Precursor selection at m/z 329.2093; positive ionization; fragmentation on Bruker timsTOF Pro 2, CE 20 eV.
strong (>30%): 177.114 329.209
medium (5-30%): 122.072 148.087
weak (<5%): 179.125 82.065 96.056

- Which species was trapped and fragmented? [M+H]+
- What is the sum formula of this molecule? C17H24N6O
- Determine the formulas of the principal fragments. 177.114 C9H13N4+, 148.087 C8H10N3+, 122.072 C6H8N3+
- Molecular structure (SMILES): Cn1nccc1C1OCCC1CN1CCN(c2cccnn2)CC1
